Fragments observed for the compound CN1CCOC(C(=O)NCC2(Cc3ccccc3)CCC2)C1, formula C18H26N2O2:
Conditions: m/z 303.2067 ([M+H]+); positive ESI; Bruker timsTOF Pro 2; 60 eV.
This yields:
117.0706=50 = C9H9+
115.0555=61 = C9H7+
100.0765=367 = C5H10NO+
91.0550=999 = C7H7+
79.0549=22 = C6H7+
72.0809=135 = C4H10N+
70.0655=265 = C4H8N+
65.0390=55 = C5H5+
CCS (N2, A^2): 175.9
